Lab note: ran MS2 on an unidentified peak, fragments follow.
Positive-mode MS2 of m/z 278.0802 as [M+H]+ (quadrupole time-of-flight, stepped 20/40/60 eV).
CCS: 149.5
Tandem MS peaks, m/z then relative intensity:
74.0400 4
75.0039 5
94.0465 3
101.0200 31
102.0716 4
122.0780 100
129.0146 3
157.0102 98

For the [M+H]+ case the neutral comes to 278.0802 - 1.0073 = 277.0729 Da.
formula_candidates=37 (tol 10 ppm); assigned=C12H11F4NO2; error=+1.2 ppm; rdbe=6
Fragment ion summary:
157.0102 C7H3F2O2+, loss of C5H9F2N
122.0780 C5H10F2N+, loss of C7H2F2O2
102.0716 C5H9FN+, loss of C7H3F3O2
101.0200 C5H3F2+, loss of C7H9F2NO2
75.0039 C3HF2+, loss of C9H11F2NO2
74.0400 C3H5FN+, loss of C9H7F3O2
Substructure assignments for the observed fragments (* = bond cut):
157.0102 *C(=O)c1c(O)cc(F)cc1F
122.0780 *N(CC(F)F)C1CC1
Best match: O=C(c1c(O)cc(F)cc1F)N(CC(F)F)C1CC1 [C12H11F4NO2]
